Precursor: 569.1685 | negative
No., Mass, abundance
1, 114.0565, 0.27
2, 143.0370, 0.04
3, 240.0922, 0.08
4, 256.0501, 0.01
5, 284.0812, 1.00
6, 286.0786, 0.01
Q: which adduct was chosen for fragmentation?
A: [2M-H]-
Q: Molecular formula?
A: C12H16ClN3O3
Q: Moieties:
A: carboxylic acid; amide; pyrazole; aryl chloride
Q: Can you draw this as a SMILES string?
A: Cc1nn(CC(=O)NC2(C(=O)O)CCC2)c(C)c1Cl
Q: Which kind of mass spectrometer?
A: Bruker timsTOF Pro 2
Q: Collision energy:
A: 40 eV
Q: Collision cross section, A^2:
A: 234.2
